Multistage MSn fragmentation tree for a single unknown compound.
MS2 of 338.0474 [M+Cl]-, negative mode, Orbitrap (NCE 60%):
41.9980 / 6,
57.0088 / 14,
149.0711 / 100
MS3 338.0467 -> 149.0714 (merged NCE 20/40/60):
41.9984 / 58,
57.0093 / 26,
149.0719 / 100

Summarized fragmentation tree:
C15H14Cl2N3O2- -(C7H5Cl2NO)-> C8H9N2O-
- Which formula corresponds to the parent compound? C15H14ClN3O2
- Structure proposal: Cc1ccccc1C(=O)NNC(=O)Nc1ccc(Cl)cc1
